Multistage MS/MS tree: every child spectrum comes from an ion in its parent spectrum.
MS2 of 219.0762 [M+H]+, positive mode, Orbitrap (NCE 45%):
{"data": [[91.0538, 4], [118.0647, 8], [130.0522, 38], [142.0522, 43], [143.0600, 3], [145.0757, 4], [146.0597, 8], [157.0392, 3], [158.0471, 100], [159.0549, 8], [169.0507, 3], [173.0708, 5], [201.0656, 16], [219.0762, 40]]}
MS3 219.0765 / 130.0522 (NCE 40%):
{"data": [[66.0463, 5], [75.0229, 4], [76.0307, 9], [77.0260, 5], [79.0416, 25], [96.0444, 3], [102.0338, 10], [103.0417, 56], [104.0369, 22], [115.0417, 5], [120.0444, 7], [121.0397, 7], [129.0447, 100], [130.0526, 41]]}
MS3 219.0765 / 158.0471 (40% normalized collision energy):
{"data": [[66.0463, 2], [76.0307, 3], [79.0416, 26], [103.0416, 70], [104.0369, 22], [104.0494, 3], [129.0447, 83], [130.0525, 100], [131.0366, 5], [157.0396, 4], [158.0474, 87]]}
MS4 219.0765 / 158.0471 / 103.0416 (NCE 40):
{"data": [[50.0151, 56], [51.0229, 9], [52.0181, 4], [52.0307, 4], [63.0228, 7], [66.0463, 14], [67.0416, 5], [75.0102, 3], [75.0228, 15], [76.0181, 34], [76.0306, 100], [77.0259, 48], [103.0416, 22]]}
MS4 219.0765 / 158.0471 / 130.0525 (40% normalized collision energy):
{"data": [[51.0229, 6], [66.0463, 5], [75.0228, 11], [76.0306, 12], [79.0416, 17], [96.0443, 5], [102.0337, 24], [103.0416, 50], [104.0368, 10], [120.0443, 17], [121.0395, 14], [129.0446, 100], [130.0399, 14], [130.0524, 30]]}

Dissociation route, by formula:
C11H11N2O3+, minus C3H5O3 gives C8H6N2+
C11H11N2O3+, minus C2H5O2 gives C9H6N2O+, minus C2HNO gives C7H5N+
C11H11N2O3+, minus C2H5O2 gives C9H6N2O+, minus CO gives C8H6N2+
{"formula": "C11H10N2O3", "smiles": "c1cc(C(=O)O)nn1-c1ccc(OC)cc1"}
